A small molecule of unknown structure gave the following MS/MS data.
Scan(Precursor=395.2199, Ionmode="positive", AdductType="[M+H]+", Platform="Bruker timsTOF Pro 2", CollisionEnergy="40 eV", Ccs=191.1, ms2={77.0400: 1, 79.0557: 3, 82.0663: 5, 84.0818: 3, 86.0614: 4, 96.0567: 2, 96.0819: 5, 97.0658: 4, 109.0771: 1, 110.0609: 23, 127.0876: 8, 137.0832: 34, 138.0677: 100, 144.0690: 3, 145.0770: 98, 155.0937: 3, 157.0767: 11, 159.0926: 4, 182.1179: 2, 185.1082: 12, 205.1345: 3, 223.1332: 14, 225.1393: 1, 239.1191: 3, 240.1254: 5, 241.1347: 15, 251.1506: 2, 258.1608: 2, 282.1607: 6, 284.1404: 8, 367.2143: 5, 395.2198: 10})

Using [M+H]+, the arithmetic 395.2199 - 1.0073 gives 394.2126 Da for M.
Accurate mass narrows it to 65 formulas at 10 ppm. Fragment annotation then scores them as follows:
C18H27FN6O3 -0.6 ppm, 90%
C19H31N4O3P -1.9 ppm, 88%
C12H28FN10O2P +2.0 ppm, 90%
C21H26N6O2 +2.3 ppm, 94%
C20H31ClN4O2 -2.4 ppm, 83%
Final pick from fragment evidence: C21H26N6O2, at +2.3 ppm, RDBE 12.
Given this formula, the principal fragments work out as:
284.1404 C16H18N3O2+, loss of C5H9N3
282.1607 C17H20N3O+, loss of C4H7N3O
241.1347 C15H17N2O+, loss of C6H10N4O
185.1082 C12H13N2+, loss of C9H14N4O2
157.0767 C10H9N2+, loss of C11H18N4O2
145.0770 C9H9N2+, loss of C12H18N4O2
138.0677 C6H8N3O+, loss of C15H19N3O
137.0832 C6H9N4+, loss of C15H18N2O2
110.0609 C6H8NO+, loss of C15H19N5O
ID: Cn1cc(CCC(=O)NC2CC(Cn3ccnc3-c3ccccc3)CC2O)nn1  FORMULA: C21H26N6O2
